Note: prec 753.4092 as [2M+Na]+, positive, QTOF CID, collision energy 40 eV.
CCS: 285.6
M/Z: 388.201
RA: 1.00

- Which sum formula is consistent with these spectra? C22H27N3O2
